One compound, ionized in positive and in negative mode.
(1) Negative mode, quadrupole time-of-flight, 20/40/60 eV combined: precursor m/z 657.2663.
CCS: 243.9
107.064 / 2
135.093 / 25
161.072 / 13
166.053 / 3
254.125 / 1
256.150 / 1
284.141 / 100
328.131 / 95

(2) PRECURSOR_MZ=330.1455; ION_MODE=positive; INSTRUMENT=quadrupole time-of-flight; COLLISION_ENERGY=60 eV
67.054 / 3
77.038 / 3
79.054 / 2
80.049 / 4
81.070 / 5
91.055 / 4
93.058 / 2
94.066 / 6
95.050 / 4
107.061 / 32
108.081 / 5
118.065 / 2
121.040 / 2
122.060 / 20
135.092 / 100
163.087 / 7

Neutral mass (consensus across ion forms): 329.1368 from 657.2663 as [2M-H]-; 329.1382 from 330.1455 as [M+H]+
FORMULA	C17H19N3O4
FRAGMENTS	from the [M+H]+ precursor, 163.087 C9H11N2O+, 135.092 C8H11N2+, 122.060 C7H8NO+, 107.061 C6H7N2+, 94.066 C6H8N+
SMILES	O=C(O)C1c2ccoc2CCN1C(=O)Cc1n[nH]c2c1CCCC2
